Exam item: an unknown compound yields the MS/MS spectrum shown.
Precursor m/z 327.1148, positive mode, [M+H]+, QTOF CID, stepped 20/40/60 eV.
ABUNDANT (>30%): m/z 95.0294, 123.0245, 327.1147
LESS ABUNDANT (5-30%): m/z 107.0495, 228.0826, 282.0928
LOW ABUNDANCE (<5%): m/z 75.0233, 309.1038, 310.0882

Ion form [M+H]+; neutral M computed as 327.1148 - 1.0073 = 326.1075.
66 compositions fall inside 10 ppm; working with C18H15FN2O3 (+2.6 ppm; RDBE 12).
Reading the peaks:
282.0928 C17H13FNO2+, loss of formamide (or NH3 + CO) (CH3NO)
228.0826 C14H11FNO+, loss of C4H5NO2
123.0245 C7H4FO+, loss of C11H12N2O2
107.0495 C7H7O+, loss of C11H9FN2O2
95.0294 C6H4F+, loss of C12H12N2O3
Rough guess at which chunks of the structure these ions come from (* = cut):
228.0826 *Cc1ccc(NC(=O)c2cccc(F)c2)cc1
123.0245 *C(=O)c1cccc(F)c1
107.0495 *C(=O)c1cccc(*)c1
95.0294 *c1cccc(F)c1
Conclusion: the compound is C(=O)(Nc1ccc(CC2CC(=O)NC2=O)cc1)c1cccc(F)c1, formula C18H15FN2O3.
The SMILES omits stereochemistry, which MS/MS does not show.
